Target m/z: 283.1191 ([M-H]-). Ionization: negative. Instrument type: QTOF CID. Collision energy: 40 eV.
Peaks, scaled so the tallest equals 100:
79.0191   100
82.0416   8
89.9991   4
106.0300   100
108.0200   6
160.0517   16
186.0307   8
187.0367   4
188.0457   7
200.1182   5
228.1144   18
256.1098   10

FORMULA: C15H16N4O2
SMILES: Cc1oc(C#N)cc1C(=O)Nc1ccnn1C(C)C1CC1
